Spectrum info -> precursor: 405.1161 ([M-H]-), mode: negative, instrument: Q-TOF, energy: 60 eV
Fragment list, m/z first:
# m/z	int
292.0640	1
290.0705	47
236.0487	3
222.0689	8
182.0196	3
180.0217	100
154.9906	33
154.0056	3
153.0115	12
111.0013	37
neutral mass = 406.1230
precursor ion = C19H22ClN4O2S-
fragments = 236.0487 C12H11ClNO2-, 222.0689 C12H13ClNO-, 180.0217 C9H7ClNO-, 153.0115 C8H6ClO-, 111.0013 C6H4Cl-
formula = C19H23ClN4O2S
rdbe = 10
groups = amide; benzene ring; piperidine; aryl chloride
smiles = c1cc(Cl)ccc1C(=O)N1CCCC(C(=O)Nc2nnc(CC(C)C)s2)C1
name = 1-(4-chlorobenzoyl)-N-[5-(2-methylpropyl)-1,3,4-thiadiazol-2-yl]piperidine-3-carboxamide
